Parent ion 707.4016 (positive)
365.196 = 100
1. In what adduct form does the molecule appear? [2M+Na]+
2. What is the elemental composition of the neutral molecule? C19H26N4O2
3. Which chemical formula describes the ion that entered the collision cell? C38H52N8NaO4+
4. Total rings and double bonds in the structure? 9
5. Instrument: Bruker timsTOF Pro 2
6. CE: stepped 20/40/60 eV
7. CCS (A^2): 266.3
